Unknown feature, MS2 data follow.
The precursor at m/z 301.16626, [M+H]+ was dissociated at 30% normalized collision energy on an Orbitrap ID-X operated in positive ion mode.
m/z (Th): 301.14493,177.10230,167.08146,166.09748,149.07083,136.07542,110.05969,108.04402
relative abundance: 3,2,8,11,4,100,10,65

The [M+H]+ assignment implies a neutral mass of 301.16626 - 1.0073 = 300.1590 Da.
My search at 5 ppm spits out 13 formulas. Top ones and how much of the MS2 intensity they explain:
C16H20N4O2 +1.2 ppm, 100%
C13H21FN4O3 -2.6 ppm, 100%
C14H25N2O3P -4.3 ppm, 95%
C15H25ClN2O2 -4.9 ppm, 91%
Candidate C16H20N4O2 preferred (+1.2 ppm, RDBE 9); candidates such as C13H21FN4O3 achieve the same coverage only with more heteroatom kinds.
Given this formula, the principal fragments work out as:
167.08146 C8H11N2O2+, loss of C8H10N2
166.09748 C8H12N3O+, loss of C8H9NO
136.07542 C8H10NO+, loss of C8H11N3O
110.05969 C6H8NO+, loss of C10H13N3O
108.04402 C6H6NO+, loss of C10H15N3O
The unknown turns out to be N-[(2-ETHOXYPYRIDIN-3-YL)METHYL]-4,5,6,7-TETRAHYDRO-1H-INDAZOLE-3-CARBOXAMIDE; its formula is C16H20N4O2 and its SMILES is CCOc1ncccc1CNC(=O)c1n[nH]c2c1CCCC2.
